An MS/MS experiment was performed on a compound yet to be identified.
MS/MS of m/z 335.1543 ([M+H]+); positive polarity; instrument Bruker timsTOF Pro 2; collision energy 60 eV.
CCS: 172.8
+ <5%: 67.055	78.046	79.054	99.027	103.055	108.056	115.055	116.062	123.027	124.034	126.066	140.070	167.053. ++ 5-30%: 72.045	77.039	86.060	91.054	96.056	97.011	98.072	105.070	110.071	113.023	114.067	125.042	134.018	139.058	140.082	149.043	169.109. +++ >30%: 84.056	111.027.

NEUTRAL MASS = 334.1463
PRECURSOR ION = C16H23N4O2S+
FRAGMENTS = 111.027 C6H7S+, 86.060 C4H8NO+, 84.056 C3H6N3+
FORMULA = C16H22N4O2S
GROUPS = amide; morpholine; thiophene
SMILES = Cn1cnnc1C1CN(C(=O)CCCc2ccc(C)s2)CCO1
